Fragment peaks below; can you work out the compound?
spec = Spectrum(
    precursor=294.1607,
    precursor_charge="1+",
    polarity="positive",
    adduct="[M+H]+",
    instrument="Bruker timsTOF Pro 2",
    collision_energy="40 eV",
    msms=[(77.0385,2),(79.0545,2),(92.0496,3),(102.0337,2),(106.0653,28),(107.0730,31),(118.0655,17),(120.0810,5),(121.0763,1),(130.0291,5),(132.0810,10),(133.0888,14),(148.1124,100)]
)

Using [M+H]+, the arithmetic 294.1607 - 1.0073 gives 293.1534 Da for M.
Mass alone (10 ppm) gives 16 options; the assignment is C18H19N3O, error +2.1 ppm, RDBE 11.
MS2 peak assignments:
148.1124 C10H14N+, loss of C8H6N2O
133.0888 C9H11N+, loss of C9H9N2O
132.0810 C9H10N+, loss of C9H10N2O
107.0730 C7H9N+, loss of C11H11N2O
106.0653 C7H8N+, loss of C11H12N2O
Putative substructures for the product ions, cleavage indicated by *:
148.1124 *C(c1ncccc1C)C(C)C
107.0730 *C(*)c1ncccc1C
106.0653 *C(*)c1ncccc1C
Final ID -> O=C(NC(c1ncccc1C)C(C)C)c1cccc(C#N)c1 | C18H19N3O
